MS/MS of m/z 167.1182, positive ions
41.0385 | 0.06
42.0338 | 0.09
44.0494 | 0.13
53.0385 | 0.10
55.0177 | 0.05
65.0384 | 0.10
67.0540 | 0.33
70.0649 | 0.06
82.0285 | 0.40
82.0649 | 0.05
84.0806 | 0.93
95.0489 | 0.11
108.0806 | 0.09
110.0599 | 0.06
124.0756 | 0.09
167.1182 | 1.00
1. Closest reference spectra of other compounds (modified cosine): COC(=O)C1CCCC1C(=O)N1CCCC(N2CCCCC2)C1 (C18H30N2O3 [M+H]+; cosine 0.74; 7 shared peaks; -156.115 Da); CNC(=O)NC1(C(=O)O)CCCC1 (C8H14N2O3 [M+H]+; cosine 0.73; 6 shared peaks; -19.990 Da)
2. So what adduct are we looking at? [M+H]+
3. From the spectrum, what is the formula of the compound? C9H14N2O
4. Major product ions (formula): 84.0806 C5H10N+; 82.0285 C4H4NO+; 67.0540 C5H7+
5. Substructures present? tertiary amine, pyrrolidine
6. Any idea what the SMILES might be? Cc1cc(C2CCCN2C)on1
7. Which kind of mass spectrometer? Orbitrap ID-X
8. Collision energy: NCE 20/30/60 merged
